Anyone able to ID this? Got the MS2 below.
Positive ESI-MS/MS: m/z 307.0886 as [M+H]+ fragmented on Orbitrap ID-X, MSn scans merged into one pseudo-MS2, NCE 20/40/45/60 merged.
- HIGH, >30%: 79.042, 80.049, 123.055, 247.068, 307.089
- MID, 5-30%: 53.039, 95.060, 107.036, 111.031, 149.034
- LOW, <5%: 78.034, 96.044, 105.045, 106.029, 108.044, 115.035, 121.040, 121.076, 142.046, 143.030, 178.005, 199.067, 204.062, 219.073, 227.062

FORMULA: C15H12F2N2O3
SMILES: O=C(O)CC(NC(=O)c1ccncc1)c1ccc(F)cc1F
